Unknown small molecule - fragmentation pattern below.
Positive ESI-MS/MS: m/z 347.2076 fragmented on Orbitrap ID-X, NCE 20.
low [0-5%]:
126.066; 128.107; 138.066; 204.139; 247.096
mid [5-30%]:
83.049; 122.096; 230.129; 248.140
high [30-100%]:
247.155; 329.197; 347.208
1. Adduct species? [M+H]+
2. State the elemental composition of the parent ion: C18H27N4O3+
3. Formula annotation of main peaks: 329.197 C18H25N4O2+, 248.140 C13H18N3O2+, 247.155 C13H19N4O+, 230.129 C13H16N3O+, 122.096 C8H12N+
4. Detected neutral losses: H2O (water) to 329.197
5. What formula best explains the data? C18H26N4O3
6. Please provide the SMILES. COc1ccnc(NCC23CC(NC(=O)C4CC4C)(C2)C(C)(C)O3)n1
